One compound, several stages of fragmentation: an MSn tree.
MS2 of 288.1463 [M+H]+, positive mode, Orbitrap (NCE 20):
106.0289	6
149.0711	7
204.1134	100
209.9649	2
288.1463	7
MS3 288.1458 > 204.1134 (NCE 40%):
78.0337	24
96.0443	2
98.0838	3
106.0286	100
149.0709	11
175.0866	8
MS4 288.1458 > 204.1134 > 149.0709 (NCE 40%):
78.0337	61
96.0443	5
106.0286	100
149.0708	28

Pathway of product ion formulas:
C14H18N5O2+ -(C3H4N2O)-> C11H14N3O+ -(C3H5N)-> C8H9N2O+
{"formula": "C14H17N5O2", "name": "1-[(5-methyl-1,2,4-oxadiazol-3-yl)methyl]-4-(pyridine-3-carbonyl)piperazine", "smiles": "Cc1nc(CN2CCN(C(=O)c3cccnc3)CC2)no1"}
